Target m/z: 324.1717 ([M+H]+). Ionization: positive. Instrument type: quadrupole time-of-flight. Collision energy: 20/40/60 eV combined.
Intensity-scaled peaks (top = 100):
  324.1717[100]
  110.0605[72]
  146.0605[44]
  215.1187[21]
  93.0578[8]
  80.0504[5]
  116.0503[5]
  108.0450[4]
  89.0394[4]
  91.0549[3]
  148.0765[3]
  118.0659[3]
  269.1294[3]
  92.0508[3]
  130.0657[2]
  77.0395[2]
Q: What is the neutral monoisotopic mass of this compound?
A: 323.1634
Q: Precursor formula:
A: C19H22N3O2+
Q: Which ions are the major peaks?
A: 215.1187 C13H15N2O+, 146.0605 C9H8NO+, 116.0503 C8H6N+, 110.0605 C6H8NO+, 108.0450 C6H6NO+, 93.0578 C6H7N+, 89.0394 C7H5+, 80.0504 C5H6N+
Q: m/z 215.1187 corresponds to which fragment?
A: C13H15N2O+
Q: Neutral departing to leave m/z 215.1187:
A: C6H7NO
Q: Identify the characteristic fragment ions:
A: 91.0549 = benzyl/tropylium
Q: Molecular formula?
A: C19H21N3O2
Q: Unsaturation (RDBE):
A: 11
Q: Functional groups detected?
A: methoxy; tertiary amine; nitrile; benzene ring; pyridine
Q: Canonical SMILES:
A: COc1cc(CN(C)C2CCOC2c2cccnc2)ccc1C#N
